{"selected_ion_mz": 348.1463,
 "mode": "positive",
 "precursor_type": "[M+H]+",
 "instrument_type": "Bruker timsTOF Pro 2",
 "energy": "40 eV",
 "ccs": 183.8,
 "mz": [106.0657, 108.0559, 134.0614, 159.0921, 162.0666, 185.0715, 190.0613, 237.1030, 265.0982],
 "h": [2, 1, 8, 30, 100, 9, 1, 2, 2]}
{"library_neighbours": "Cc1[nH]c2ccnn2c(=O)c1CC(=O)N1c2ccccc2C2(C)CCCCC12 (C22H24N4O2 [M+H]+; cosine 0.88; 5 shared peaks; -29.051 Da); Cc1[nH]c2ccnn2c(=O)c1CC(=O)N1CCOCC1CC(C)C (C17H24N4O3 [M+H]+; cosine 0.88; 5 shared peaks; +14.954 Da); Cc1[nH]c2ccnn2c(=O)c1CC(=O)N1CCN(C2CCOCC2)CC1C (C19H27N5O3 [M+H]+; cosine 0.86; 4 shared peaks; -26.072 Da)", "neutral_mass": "347.1382", "formula": "C19H17N5O2", "fragments": "185.0715 C11H9N2O+, 162.0666 C8H8N3O+, 159.0921 C10H11N2+", "groups": "amide, benzene ring, pyridine, pyrazole, pyrimidine", "smiles": "Cc1[nH]c2ccnn2c(=O)c1CC(=O)Nc1ccc(C)c2ncccc12", "name": "2-{5-methyl-7-oxo-4H,7H-pyrazolo[1,5-a]pyrimidin-6-yl}-N-(8-methylquinolin-5-yl)acetamide"}
